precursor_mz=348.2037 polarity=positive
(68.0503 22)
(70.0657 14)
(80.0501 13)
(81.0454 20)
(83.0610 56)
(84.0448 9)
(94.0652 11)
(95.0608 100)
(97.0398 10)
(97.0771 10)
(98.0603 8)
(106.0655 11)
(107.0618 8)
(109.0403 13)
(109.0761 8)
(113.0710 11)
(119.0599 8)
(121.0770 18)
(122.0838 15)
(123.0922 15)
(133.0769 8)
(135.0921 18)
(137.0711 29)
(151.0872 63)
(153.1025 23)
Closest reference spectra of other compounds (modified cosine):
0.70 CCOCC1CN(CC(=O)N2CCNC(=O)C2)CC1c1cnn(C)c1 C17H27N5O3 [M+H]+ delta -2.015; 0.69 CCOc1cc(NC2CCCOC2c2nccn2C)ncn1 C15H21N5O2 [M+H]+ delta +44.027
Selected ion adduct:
[M+H]+
Which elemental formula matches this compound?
C17H25N5O3
Give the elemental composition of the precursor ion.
C17H26N5O3+
Identify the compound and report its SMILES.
CCc1noc(COC2CN(CC3CCOC3c3ccnn3C)C2)n1
Instrument:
Bruker timsTOF Pro 2
Which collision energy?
60 eV
Collision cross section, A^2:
175.4
